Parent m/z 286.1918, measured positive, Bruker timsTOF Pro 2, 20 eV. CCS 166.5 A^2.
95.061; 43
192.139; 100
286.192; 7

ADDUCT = [M+H]+
FORMULA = C17H23N3O
PRECURSOR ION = C17H24N3O+
FRAGMENTS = 192.139 C12H18NO+; 95.061 C5H7N2+
GROUPS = secondary amine; benzene ring; pyrazole
NAME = [(3-methyl-1H-pyrazol-4-yl)methyl][(2-phenyloxan-3-yl)methyl]amine
SMILES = Cc1n[nH]cc1CNCC1CCCOC1c1ccccc1
